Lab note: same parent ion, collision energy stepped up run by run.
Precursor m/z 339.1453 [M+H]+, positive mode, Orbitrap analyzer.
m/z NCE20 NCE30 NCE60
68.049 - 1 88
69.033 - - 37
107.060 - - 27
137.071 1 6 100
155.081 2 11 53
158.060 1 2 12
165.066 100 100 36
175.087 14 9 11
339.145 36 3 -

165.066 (C8H9N2O2+) dominates at low energy and 137.071 (C7H9N2O+) at high energy.
Fragments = 175.087 C10H11N2O+, 165.066 C8H9N2O2+, 158.060 C10H8NO+, 137.071 C7H9N2O+, 107.060 C6H7N2+, 69.033 C4H5O+
Formula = C18H18N4O3
Smiles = n1cn(CC(=O)NCc2cncc(-c3ccco3)c2)c(=O)c(C)c1C
